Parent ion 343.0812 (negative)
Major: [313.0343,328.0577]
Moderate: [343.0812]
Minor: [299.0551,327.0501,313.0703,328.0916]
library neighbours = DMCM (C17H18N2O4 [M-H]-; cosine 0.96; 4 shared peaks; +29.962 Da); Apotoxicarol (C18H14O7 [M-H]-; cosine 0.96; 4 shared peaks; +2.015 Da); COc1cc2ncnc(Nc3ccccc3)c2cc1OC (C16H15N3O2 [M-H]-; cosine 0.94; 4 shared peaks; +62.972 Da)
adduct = [M-H]-
neutral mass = 344.0896
formula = C18H16O7
fragments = 328.0577 C17H12O7-; 313.0343 C16H9O7-; 299.0551 C16H11O6-
neutral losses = CH3 (a methyl radical) to 328.0577
class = Phenylpropanoids and polyketides > Flavonoids
np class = Shikimates and Phenylpropanoids; Flavonoids
groups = phenol; methoxy; benzene ring
smiles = COc1cc(O)c2c(=O)c(OC)c(-c3ccc(OC)c(O)c3)oc2c1
name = Ayanin
instrument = Orbitrap ID-X
collision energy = NCE 30
